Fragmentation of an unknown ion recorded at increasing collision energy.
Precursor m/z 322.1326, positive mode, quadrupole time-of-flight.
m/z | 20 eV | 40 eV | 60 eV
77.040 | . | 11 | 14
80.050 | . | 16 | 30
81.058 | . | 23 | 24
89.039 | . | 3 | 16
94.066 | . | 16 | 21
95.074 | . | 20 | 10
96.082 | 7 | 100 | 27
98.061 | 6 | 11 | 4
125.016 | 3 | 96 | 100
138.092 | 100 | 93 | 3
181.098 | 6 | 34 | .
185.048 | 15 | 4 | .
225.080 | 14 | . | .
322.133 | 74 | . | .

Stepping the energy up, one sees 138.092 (C8H12NO+) lose its lead to 125.016 (C7H6Cl+).
{"adduct": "[M+H]+", "fragments": "225.080 C11H14ClN2O+, 185.048 C8H10ClN2O+, 138.092 C8H12NO+, 125.016 C7H6Cl+, 98.061 C5H8NO+, 96.082 C6H10N+, 95.074 C6H9N+, 94.066 C6H8N+", "formula": "C16H20ClN3O2", "smiles": "C(C)C(NC(=O)NCc1cccc(Cl)c1)c1c(C)noc1C"}
